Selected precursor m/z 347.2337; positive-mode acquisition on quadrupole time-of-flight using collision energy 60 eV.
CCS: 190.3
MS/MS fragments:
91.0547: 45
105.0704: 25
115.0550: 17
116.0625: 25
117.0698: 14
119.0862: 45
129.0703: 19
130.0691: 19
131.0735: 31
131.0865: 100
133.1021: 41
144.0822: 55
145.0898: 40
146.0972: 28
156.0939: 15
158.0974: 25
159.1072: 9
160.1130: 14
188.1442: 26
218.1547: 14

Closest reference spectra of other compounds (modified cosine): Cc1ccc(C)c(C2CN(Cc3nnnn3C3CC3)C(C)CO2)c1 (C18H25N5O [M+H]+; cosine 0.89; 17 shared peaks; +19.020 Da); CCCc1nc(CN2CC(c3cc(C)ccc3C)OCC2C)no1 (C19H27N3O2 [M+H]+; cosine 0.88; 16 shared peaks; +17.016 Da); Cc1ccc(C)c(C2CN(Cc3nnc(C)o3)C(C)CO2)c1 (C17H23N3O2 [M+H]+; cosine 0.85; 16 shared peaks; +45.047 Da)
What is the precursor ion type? [M+H]+
Which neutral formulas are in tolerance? C20H30N2O3 (+2.3 ppm), C20H30F4 (-5.6 ppm), C25H30O (-9.4 ppm); 19 CHNOPSFCl formulas within 10 ppm
Based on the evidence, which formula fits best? C20H30N2O3
Index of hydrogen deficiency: 7
Best-matching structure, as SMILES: C1COCCN1C(=O)CCN1CC(c2cc(C)ccc2C)OCC1C
